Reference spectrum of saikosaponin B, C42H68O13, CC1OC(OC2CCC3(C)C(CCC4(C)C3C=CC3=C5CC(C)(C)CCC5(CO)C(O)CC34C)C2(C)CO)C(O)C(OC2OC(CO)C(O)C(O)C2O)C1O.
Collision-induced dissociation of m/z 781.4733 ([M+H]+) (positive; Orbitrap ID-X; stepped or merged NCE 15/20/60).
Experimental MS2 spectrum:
**S (> 30 %)** 455.3515 437.3407
**M (5–30 %)** 95.0857 407.3308 105.0700 85.0283 419.3305 81.0699
